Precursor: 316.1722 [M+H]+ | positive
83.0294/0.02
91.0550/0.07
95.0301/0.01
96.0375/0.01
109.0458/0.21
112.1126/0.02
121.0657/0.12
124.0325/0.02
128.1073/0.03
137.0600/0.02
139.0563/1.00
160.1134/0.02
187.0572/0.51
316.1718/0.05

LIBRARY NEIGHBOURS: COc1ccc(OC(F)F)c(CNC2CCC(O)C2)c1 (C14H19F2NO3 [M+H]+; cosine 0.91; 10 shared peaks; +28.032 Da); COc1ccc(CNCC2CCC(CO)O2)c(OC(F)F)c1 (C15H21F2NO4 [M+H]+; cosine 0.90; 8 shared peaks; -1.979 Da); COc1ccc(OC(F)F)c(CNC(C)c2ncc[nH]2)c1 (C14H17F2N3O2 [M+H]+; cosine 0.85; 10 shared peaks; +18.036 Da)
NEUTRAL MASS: 315.1646
FORMULA: C16H23F2NO3
FRAGMENTS: 187.0572 C9H9F2O2+
SMILES: FC(F)Oc1ccc(OC)cc1CN1CCCC(C)(CO)C1
NAME: (1-{[2-(difluoromethoxy)-5-methoxyphenyl]methyl}-3-methylpiperidin-3-yl)methanol
INSTRUMENT: Bruker timsTOF Pro 2
COLLISION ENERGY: 40 eV
CCS: 167.6
